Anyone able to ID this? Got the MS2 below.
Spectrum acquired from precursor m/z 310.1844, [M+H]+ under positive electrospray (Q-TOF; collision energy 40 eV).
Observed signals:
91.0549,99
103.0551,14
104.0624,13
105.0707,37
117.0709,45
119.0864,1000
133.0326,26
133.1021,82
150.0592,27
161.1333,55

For [M+H]+ the neutral molecule weighs 310.1844 - 1.0073 = 309.1771.
Accurate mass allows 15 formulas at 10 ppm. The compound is C17H27NO2S (+2.8 ppm, 5 rings plus double bonds).
Peak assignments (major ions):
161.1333 C12H17+, loss of C5H11NO2S
133.1021 C10H13+, loss of C7H15NO2S
119.0864 C9H11+, loss of C8H17NO2S
117.0709 C9H9+, loss of C8H19NO2S
105.0707 C8H9+, loss of C9H19NO2S
91.0549 C7H7+, loss of C10H21NO2S; benzyl/tropylium
The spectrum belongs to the C17H27NO2S compound CCc1ccc(C(C)(C)CNC2CCCS(=O)(=O)C2)cc1.
